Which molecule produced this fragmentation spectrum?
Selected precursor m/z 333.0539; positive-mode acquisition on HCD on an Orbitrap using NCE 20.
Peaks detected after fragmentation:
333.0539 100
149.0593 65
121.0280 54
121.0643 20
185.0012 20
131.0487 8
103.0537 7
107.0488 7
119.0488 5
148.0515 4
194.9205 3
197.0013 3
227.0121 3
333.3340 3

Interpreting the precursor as [M+H]+ gives M = 333.0539 - 1.0073, i.e. 332.0466 Da.
Mass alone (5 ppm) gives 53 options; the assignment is C15H12N2O5S, error -0.2 ppm, RDBE 11.
Interpretation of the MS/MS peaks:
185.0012 C6H5N2O3S+, loss of C9H8O2
149.0593 C9H9O2+, loss of C6H4N2O3S
131.0487 C9H7O+, loss of C6H6N2O4S
121.0643 C8H9O+, loss of C7H4N2O4S
121.0280 C7H5O2+, loss of C8H8N2O3S
Fragment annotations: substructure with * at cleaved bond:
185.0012 *n1c(=O)n(O)c(=O)c2sccc21
149.0593 *CC1COc2ccccc2O1
121.0280 *COc1ccccc1O*
Which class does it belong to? Organoheterocyclic compounds > Benzodioxanes > Benzo-1,4-dioxanes
Output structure c12ccsc1c(=O)n(O)c(=O)n2CC1COc2ccccc2O1, formula C15H12N2O5S.
